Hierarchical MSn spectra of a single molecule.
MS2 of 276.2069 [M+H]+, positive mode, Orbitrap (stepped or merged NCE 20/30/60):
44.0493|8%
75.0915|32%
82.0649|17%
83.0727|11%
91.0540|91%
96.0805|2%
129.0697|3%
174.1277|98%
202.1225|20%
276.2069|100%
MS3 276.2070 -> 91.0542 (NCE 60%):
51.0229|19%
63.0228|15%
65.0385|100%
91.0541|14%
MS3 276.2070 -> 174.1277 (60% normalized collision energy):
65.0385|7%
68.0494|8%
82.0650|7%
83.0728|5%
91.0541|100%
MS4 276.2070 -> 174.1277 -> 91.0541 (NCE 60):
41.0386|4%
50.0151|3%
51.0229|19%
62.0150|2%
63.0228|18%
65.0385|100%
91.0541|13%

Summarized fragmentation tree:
C16H26N3O+ -(C9H19N3O)-> C7H7+
C16H26N3O+ -(C4H10N2O)-> C12H16N+ -(C5H9N)-> C7H7+
1. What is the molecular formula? C16H25N3O
2. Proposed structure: CN(C)N(C)C(=O)C1(Cc2ccccc2)CCCNC1
